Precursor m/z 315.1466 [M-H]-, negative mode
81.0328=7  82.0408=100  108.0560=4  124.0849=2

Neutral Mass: 316.1535
Candidate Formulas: C16H20N4O3 (+1.1 ppm), C16H23ClF2N2 (+6.6 ppm), C8H25ClN8OS (-6.9 ppm); 37 CHNOPSFCl formulas within 10 ppm
Formula: C16H20N4O3
Smiles: CC(C)n1ncnc1CN1CCOc2ccccc2C1C(=O)O
Name: 4-{[1-(propan-2-yl)-1H-1,2,4-triazol-5-yl]methyl}-2,3,4,5-tetrahydro-1,4-benzoxazepine-5-carboxylic acid
Instrument: Bruker timsTOF Pro 2
Collision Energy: 60 eV
Ccs: 249.5
